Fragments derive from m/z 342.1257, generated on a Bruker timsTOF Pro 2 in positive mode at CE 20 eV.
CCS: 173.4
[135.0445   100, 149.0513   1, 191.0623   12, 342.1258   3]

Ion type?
[M+H]+
Mass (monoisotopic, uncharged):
341.1176
State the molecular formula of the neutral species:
C18H16FN3O3
What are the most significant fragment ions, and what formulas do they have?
191.0623 C10H8FN2O+; 135.0445 C8H7O2+
Anything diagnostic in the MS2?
135.0445 = methylenedioxybenzyl or methoxybenzoyl
functional_groups:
amide, methoxy, benzene ring, aryl fluoride
2D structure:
COc1ccccc1C(=O)NC(c1noc(C)n1)c1ccccc1F
